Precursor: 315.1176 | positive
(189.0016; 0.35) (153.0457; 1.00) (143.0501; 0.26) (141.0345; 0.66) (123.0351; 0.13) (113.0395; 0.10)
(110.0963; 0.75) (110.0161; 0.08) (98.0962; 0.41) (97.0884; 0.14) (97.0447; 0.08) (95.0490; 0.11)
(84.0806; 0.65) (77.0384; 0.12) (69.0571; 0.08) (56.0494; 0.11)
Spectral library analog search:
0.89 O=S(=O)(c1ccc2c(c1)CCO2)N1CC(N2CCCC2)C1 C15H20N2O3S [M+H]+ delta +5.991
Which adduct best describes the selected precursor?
[M+H]+
How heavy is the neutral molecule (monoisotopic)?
314.1100
From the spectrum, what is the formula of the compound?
C14H19FN2O3S
MS2 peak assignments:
110.0963 C7H12N+; 98.0962 C6H12N+; 84.0806 C5H10N+
To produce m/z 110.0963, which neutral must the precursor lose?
C7H8FNO3S
Best-matching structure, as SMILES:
COc1ccc(S(=O)(=O)N2CC(N3CCCC3)C2)cc1F
MS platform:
Orbitrap ID-X
Which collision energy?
NCE 60
